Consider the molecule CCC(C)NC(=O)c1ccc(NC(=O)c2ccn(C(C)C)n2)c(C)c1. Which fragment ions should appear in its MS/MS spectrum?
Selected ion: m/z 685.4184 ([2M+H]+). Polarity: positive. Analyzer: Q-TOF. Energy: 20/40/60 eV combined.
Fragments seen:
343.213:100 270.123:5 244.145:2 189.139:4 137.071:35 134.060:7 133.076:7 95.024:3
Collision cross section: 277.6
